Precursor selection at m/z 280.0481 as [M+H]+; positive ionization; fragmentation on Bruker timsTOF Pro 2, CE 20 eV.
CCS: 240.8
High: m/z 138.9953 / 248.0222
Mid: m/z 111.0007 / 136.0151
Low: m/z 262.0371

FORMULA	C12H10ClN3O3
SMILES	COC(=O)c1n[nH]cc1NC(=O)c1ccccc1Cl
